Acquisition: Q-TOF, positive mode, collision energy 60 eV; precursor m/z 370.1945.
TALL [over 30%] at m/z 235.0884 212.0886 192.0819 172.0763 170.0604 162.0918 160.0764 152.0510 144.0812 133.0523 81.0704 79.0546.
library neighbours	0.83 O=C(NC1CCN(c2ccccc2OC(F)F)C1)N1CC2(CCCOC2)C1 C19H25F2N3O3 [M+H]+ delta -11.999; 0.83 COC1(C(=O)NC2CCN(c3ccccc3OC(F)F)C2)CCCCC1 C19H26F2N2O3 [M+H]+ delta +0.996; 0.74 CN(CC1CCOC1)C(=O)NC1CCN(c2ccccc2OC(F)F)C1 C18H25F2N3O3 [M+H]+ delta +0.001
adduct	[M+H]+
neutral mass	369.1864
formula	C18H25F2N3O3
precursor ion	C18H26F2N3O3+
groups	alcohol, aniline nitrogen, urea, benzene ring, pyrrolidine
smiles	C1(C)CCN(C(=O)NC2CCN(c3ccccc3OC(F)F)C2)C1CO
name	N-{1-[2-(difluoromethoxy)phenyl]pyrrolidin-3-yl}-2-(hydroxymethyl)-3-methylpyrrolidine-1-carboxamide
